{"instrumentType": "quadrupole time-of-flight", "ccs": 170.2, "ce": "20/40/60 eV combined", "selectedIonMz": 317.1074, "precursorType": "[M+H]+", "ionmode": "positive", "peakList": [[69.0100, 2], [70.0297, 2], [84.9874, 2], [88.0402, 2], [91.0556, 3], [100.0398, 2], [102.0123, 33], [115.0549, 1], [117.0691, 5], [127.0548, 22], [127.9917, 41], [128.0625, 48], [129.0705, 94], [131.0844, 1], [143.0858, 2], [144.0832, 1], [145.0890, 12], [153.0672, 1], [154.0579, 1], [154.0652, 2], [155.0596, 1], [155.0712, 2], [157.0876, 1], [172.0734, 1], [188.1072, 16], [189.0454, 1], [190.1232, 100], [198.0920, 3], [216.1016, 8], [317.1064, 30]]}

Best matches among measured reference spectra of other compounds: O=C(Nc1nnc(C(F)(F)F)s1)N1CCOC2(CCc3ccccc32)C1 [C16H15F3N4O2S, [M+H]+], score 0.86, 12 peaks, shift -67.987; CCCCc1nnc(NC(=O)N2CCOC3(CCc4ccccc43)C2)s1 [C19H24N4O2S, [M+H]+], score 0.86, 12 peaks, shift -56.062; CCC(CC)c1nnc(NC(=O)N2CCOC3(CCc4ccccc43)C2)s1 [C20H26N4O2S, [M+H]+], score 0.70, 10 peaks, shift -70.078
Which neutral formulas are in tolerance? C15H16N4O2S (+2.3 ppm), C12H20ClF3N2S (+4.2 ppm), C22H17Cl (-5.6 ppm), C12H22F2O3S2 (+7.2 ppm); 62 CHNOPSFCl formulas within 10 ppm
Which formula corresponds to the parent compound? C15H16N4O2S
Deduce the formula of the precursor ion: C15H17N4O2S+
Major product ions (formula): 190.1232 C12H16NO+; 129.0705 C10H9+; 128.0625 C10H8+
What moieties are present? urea, benzene ring, morpholine
Which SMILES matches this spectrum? O1CCN(C(=O)Nc2nncs2)CC12CCc1ccccc12
